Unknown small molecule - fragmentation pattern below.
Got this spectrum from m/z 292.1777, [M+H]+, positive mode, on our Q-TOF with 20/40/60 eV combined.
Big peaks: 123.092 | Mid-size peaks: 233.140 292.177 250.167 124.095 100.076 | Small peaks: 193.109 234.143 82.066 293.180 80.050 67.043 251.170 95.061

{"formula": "C14H21N5O2", "smiles": "CC(=O)NC(C)(C)c1noc(C(C)c2c(C)n[nH]c2C)n1", "name": "N-(2-{5-[1-(3,5-dimethyl-1H-pyrazol-4-yl)ethyl]-1,2,4-oxadiazol-3-yl}propan-2-yl)acetamide"}
